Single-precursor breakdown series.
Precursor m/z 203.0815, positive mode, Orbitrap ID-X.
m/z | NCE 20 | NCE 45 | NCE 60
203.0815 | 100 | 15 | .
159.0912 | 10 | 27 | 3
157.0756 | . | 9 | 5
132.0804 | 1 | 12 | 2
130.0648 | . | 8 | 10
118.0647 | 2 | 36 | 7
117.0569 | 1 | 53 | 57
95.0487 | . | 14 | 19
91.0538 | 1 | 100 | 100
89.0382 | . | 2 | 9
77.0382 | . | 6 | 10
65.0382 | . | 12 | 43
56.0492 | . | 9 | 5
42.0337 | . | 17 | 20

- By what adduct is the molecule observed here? [M+H]+
- Formula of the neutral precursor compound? C11H10N2O2
- Output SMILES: Cc1ccnn1-c1ccc(C(=O)O)cc1
